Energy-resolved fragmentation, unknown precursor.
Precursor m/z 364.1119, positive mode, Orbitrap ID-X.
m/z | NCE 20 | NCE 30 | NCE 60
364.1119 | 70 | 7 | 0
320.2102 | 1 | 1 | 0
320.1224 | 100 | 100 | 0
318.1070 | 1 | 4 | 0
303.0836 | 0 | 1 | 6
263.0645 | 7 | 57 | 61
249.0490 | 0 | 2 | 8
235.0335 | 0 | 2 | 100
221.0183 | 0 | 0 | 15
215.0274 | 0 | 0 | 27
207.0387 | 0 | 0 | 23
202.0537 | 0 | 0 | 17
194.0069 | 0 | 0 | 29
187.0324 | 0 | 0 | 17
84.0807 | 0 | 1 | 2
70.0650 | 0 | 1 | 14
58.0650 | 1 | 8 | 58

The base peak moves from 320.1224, C16H19FN3OS+, at the lowest energy to 235.0335, C11H8FN2OS+, at the highest.
Precursor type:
[M+H]+
Which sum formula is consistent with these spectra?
C17H18FN3O3S
Superclass/class:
Quinoline carboxylic acids
Canonical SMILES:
CN1CCN(c2c(F)cc3c(=O)c(C(=O)O)cn4c3c2SCC4)CC1
State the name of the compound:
Rufloxacin
